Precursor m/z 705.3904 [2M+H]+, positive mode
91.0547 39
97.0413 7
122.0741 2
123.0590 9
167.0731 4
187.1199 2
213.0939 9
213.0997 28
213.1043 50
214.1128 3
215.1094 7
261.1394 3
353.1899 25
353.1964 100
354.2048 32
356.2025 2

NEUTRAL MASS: 352.1899
FORMULA: C20H24N4O2
FRAGMENTS: 353.1964 C20H25N4O2+, 97.0413 C4H5N2O+, 91.0547 C7H7+
DIAGNOSTIC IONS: 91.0547 = benzyl/tropylium
SMILES: CCc1c(C(=O)N2CCCC3C(=O)NCC32)cnn1Cc1ccccc1
INSTRUMENT: Bruker timsTOF Pro 2
COLLISION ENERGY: stepped 20/40/60 eV
CCS: 267.3
